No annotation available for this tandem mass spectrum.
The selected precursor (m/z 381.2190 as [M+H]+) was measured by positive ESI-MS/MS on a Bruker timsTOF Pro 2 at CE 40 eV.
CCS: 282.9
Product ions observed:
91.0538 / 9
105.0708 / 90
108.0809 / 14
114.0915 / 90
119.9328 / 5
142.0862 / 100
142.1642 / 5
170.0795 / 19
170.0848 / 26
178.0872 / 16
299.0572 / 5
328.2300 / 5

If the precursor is [M+H]+, then M = 381.2190 - 1.0073 = 380.2117 Da.
52 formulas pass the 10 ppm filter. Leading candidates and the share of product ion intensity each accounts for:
C13H29FN8O2S -0.3 ppm, 96%
C20H29FN2O4 +1.5 ppm, 95%
C16H28N8OS +2.7 ppm, 95%
C23H28N2O3 +4.6 ppm, 95%
Candidate C23H28N2O3 preferred (+4.6 ppm, RDBE 11); candidates such as C13H29FN8O2S achieve the same coverage only with more heteroatom kinds.
Interpreting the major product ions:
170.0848 C11H10N2+, loss of C12H19O3
170.0795 C8H12NO3+, loss of C15H17N
142.0862 C7H12NO2+, loss of C16H17NO
114.0915 C6H12NO+, loss of C17H17NO2
108.0809 C7H10N+, loss of C16H19NO3
105.0708 C8H9+, loss of C15H20N2O3
91.0538 C7H7+, loss of C16H22N2O3; benzyl/tropylium
Assign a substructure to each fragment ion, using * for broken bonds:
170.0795 *C(=O)CN1CCCCC(O)C1=O
142.0862 *CN1CCCCC(O)C1=O
108.0809 *N(*)Cc1ccccc1
105.0708 *C(C)c1ccccc1
The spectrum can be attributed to N-benzyl-2-(3-hydroxy-2-oxoazepan-1-yl)-N-[(1R)-1-phenylethyl]acetamide, C23H28N2O3, CC(c1ccccc1)N(Cc1ccccc1)C(=O)CN1CCCCC(O)C1=O.
